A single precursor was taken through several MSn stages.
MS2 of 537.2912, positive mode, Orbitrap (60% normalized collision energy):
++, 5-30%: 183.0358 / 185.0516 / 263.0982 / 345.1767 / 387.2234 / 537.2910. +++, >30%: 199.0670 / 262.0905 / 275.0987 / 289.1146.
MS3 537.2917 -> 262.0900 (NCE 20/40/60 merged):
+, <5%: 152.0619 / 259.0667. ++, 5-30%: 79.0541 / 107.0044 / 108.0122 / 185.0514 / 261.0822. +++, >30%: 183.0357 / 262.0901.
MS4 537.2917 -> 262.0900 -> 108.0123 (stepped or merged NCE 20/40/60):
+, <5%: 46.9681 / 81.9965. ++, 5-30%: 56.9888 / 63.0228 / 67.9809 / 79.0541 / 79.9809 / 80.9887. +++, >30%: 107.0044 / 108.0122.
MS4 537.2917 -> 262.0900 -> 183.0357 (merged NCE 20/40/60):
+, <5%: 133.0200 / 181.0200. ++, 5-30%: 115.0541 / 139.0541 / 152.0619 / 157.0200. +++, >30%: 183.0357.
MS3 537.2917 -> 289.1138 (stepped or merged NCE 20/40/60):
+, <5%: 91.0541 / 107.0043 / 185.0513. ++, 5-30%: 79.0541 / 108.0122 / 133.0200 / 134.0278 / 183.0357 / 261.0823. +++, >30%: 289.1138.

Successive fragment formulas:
C36H42O2P+ -(C18H27O2)-> C18H15P+ -(C6H7)-> C12H8P+
C36H42O2P+ -(C16H24O2)-> C20H18P+
1. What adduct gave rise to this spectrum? [M]+
2. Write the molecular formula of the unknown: C36H42O2P+
3. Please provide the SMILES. CC1=C(C)C(=O)C(CCCCCCCCCC[P+](c2ccccc2)(c2ccccc2)c2ccccc2)=CC1=O
4. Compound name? SKQ-1 ion
